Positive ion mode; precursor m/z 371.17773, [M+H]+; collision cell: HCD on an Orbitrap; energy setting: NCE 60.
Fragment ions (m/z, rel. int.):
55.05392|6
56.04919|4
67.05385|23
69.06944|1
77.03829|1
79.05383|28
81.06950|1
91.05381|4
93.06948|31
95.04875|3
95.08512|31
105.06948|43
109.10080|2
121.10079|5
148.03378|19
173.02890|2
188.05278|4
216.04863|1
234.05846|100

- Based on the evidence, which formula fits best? C21H26N2O2S
- Annotated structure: Cc1ccc(Cc2nc(C(=O)NC3CCOC4(CCCC4)C3)cs2)cc1
